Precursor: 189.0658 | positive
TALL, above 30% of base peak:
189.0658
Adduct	[M+H]+
Formula	C10H8N2O2
Precursor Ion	C10H9N2O2+
Rdbe	8
Instrument	Orbitrap ID-X
Collision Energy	20% (normalized)
